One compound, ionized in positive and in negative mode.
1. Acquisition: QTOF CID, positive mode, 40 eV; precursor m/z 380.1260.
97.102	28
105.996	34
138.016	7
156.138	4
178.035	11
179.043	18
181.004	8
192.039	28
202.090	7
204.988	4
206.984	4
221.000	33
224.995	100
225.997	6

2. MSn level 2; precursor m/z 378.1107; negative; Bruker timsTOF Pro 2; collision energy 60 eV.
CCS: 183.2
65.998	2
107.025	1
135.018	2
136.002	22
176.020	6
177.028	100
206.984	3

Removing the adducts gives 379.1187 from 380.1260 as [M+H]+; 379.1180 from 378.1107 as [M-H]-.
Molecular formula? C15H20F3N3O3S
Which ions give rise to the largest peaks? from the [M+H]+ precursor, 224.995 C6H4F3N2O2S+; 221.000 C7H4F3N2OS+; 179.043 C6H6F3N2O+; 105.996 C2H4NO2S+; 97.102 C7H13+
Q: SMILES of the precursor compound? CC1CCC(NC(=O)CS(=O)Cc2nc(O)cc(C(F)(F)F)n2)CC1
